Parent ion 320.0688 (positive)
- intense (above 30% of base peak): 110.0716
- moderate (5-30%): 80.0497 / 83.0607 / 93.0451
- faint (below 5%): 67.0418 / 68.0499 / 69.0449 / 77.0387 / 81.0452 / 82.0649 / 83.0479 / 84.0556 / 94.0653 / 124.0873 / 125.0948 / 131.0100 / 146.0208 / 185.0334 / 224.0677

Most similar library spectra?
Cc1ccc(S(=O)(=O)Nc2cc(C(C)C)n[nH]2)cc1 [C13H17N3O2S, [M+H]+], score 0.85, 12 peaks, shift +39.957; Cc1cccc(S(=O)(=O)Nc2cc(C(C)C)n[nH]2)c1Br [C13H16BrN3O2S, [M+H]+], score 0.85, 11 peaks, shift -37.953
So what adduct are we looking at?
[M+H]+
Which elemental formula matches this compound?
C12H12F3N3O2S
Report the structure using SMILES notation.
CC(C)c1cc(NS(=O)(=O)c2cc(F)c(F)c(F)c2)[nH]n1
MS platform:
Bruker timsTOF Pro 2
Which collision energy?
60 eV
Collision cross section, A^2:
170.1
